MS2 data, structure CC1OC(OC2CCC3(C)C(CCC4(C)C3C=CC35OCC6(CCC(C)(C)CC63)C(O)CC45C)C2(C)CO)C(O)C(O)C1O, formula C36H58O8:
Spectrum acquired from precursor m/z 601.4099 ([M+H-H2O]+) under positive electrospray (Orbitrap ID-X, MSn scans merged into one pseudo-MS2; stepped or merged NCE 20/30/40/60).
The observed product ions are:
ProductMz,abundance %,assignment
57.033,28,C3H5O+
75.044,68,C3H7O2+
145.101,49,C11H13+
147.117,32,C11H15+
187.148,30,C14H19+
205.159,78,C14H21O+
437.341,29,C30H45O2+
601.409,100,C36H57O7+
